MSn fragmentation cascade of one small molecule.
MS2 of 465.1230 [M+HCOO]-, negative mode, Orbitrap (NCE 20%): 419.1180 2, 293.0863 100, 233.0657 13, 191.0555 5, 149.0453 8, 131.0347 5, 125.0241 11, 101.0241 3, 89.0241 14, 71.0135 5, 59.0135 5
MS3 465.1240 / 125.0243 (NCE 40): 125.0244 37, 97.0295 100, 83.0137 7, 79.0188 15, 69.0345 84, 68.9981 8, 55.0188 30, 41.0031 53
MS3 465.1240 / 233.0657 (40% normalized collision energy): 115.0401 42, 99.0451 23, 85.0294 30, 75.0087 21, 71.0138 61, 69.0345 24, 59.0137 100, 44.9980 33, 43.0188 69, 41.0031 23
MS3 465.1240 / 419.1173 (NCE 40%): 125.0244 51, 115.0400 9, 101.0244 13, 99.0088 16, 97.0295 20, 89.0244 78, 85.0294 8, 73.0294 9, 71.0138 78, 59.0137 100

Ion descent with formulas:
C18H25O14-, minus C12H20O11 gives C6H5O3-
C18H25O14-, minus C9H12O7 gives C9H13O7-
C18H25O14-, minus CH2O2 gives C17H23O12-
formula: C17H24O12
smiles: Cc1occc(=O)c1OC1OC(COC2OCC(O)(CO)C2O)C(O)C(O)C1O
